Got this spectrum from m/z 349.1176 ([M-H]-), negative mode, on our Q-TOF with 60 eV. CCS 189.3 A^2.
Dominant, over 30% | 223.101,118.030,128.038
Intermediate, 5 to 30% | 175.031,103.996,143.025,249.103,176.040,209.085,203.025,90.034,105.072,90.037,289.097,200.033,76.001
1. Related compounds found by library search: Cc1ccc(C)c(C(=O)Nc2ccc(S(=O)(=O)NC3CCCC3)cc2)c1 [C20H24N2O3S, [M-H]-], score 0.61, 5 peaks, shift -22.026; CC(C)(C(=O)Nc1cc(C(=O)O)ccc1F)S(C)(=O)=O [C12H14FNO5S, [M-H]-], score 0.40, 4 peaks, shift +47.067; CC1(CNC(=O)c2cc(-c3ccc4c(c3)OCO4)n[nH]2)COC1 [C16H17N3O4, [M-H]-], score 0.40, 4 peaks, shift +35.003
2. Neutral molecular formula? C18H17F3N2O2
3. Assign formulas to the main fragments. 249.103 C16H13N2O-; 175.031 C9H4FN2O-; 143.025 C8H3N2O-; 128.038 C8H4N2-; 103.996 C3F2NO-
4. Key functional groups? amide, benzene ring, trifluoromethyl
5. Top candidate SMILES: O=C(Nc1ccc(C(=O)NCC(F)(F)F)cc1)c1ccc(CC)cc1
